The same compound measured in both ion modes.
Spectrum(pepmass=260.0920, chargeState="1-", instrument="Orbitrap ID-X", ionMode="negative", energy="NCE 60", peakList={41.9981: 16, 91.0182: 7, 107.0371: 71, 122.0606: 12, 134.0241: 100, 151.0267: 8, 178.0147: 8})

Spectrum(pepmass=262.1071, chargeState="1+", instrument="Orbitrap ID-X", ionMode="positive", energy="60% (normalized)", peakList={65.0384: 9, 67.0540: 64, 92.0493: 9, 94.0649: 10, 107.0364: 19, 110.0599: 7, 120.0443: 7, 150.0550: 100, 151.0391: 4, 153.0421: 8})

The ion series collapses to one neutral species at 261.0993 from 260.0920 as [M-H]-, 261.0998 from 262.1071 as [M+H]+.
1. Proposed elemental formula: C14H15NO4
2. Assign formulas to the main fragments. from the [M-H]- precursor, 151.0267 C7H5NO3-, 134.0241 C7H4NO2-, 122.0606 C7H8NO-, 107.0371 C6H5NO-, 41.9981 CNO-
3. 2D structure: c1(NC(=O)C2CC=CC2)ccc(C(=O)O)c(OC)c1
4. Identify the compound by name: 4-(cyclopent-3-ene-1-amido)-2-methoxybenzoic acid
